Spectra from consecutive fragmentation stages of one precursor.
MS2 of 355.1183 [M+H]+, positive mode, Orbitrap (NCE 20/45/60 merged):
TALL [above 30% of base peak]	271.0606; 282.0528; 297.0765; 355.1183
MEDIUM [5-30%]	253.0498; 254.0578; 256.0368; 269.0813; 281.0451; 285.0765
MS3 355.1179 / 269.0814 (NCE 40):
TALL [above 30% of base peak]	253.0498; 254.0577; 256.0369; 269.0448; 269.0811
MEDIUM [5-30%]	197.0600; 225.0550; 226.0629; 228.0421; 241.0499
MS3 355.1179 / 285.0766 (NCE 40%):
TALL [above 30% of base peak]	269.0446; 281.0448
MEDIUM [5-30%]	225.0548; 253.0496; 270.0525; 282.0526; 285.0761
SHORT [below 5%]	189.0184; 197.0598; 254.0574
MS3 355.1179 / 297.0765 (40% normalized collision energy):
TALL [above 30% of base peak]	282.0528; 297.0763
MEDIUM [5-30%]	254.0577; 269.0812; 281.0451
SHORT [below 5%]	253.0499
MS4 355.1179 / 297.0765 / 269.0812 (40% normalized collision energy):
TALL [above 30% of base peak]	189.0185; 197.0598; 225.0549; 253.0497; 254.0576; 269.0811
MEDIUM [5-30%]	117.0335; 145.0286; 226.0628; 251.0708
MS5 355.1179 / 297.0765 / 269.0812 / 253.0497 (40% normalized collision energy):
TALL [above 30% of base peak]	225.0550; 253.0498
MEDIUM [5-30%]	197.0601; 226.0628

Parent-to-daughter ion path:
C20H19O6+, minus C4H6O2 gives C16H13O4+
C20H19O6+, minus C4H6O gives C16H13O5+
C20H19O6+, minus C3H6O gives C17H13O5+, minus CO gives C16H13O4+, minus CH4 gives C15H9O4+
Question: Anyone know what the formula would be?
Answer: C20H18O6
Question: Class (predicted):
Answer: Organoheterocyclic compounds > Benzopyrans > 1-benzopyrans
Question: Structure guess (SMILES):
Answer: COc1cccc2oc3cc4c(c(O)c3c(=O)c12)C1CCCC(C)(O4)O1
Question: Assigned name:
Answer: Chaetoxanthone B
